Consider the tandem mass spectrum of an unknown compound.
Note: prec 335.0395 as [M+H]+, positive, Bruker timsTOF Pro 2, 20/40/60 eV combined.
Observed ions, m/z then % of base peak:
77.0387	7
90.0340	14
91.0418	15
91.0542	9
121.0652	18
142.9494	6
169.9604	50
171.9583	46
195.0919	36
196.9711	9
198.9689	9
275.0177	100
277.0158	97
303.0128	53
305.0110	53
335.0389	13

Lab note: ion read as [M+H]+, so M = 335.0395 - 1.0073 = 334.0322 Da.
Allowing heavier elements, C15H15BrN2O2 fits at +1.6 ppm (RDBE 9).
Given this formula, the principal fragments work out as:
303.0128 C14H12BrN2O+, loss of methanol (CH4O)
275.0177 C13H12BrN2+, loss of C2H4O2
196.9711 C7H6BrN2+, loss of C8H10O2
195.0919 C13H11N2+, loss of C2H5BrO2
169.9604 C6H5BrN+, loss of C9H11NO2
121.0652 C8H9O+, loss of C7H7BrN2O
91.0542 C7H7+, loss of C8H9BrN2O2; benzyl/tropylium
91.0418 C6H5N+, loss of C9H11BrNO2
90.0340 C6H4N+, loss of C9H12BrNO2
Fragment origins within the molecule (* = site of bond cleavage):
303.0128 *C(C(=O)Nc1ncc(C)cc1Br)c1ccccc1
169.9604 *c1ncc(C)cc1Br
121.0652 *C(OC)c1ccccc1
91.0542 *C(*)c1ccccc1
Confirmed: COC(C(=O)Nc1ncc(C)cc1Br)c1ccccc1 (C15H15BrN2O2).
FYI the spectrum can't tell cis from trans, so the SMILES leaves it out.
